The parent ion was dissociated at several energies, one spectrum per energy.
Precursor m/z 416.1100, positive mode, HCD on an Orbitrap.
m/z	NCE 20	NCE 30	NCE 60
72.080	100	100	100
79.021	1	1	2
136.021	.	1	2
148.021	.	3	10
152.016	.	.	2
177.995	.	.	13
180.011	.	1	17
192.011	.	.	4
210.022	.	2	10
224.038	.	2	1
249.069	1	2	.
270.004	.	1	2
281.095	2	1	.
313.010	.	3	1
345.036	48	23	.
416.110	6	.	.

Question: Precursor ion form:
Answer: [M+H]+
Question: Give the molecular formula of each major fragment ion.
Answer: 345.036 C16H13N2O3S2+, 180.011 C8H6NO2S+, 177.995 C8H4NO2S+, 72.080 C4H10N+
Question: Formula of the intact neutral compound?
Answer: C20H21N3O3S2
Question: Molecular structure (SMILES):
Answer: COC(=O)c1c(NC(=O)c2nc3ccccc3s2)sc2c1CCN(C(C)C)C2
